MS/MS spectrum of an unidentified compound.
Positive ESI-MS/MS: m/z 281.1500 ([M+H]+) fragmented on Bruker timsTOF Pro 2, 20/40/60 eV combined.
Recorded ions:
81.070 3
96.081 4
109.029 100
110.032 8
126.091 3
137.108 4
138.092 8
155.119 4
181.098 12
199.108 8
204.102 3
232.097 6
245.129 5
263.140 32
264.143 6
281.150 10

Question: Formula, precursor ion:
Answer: C14H21N2O4+
Question: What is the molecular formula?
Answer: C14H20N2O4
Question: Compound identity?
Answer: 2-[3-hydroxy-1-(5-methylfuran-2-carbonyl)piperidin-3-yl]-N-methylacetamide
Question: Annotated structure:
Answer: CNC(=O)CC1(O)CCCN(C(=O)c2ccc(C)o2)C1
